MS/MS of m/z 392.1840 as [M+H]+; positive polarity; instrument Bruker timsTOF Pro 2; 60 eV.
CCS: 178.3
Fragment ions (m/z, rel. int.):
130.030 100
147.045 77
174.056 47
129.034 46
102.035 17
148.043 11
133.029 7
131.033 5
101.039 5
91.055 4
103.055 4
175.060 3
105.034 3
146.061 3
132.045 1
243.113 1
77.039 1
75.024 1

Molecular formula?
C20H21N7O2
Structure, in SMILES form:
c12ccccc1C(=O)N(CCN1CCN(c3cc(C)nc4ncnn34)CC1)C2=O
